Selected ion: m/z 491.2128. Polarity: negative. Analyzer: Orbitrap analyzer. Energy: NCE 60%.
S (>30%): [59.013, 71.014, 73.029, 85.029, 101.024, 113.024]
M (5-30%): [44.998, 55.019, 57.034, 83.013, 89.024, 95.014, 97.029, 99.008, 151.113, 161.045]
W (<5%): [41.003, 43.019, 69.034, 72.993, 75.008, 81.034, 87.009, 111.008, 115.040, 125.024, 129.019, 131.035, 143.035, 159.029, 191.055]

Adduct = [M+HCOO]-
Formula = C21H34O10
Groups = alcohol; glycoside
Smiles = CC1(C)C2CC=C(COC3OC(COC4OCC(O)(CO)C4O)C(O)C(O)C3O)C1C2
